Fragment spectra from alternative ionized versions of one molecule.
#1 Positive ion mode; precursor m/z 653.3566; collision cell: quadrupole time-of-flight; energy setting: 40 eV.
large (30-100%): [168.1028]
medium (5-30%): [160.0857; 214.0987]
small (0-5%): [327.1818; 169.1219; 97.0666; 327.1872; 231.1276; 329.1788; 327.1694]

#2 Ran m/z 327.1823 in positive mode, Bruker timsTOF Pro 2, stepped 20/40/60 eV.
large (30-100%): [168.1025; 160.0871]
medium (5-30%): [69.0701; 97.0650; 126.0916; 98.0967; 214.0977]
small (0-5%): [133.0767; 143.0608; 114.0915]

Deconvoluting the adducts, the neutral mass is 326.1747 from 653.3566 as [2M+H]+, 326.1750 from 327.1823 as [M+H]+.
1. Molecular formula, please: C18H22N4O2
2. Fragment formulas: from the [2M+H]+ precursor, 327.1818 C18H23N4O2+; 214.0987 C12H12N3O+; 168.1028 C9H14NO2+; 160.0857 C9H10N3+
3. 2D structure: C(CC(=O)Nc1cccc(-c2ccn[nH]2)c1)NC(=O)C1CCCC1
4. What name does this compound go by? 3-(cyclopentylformamido)-N-[3-(1H-pyrazol-5-yl)phenyl]propanamide
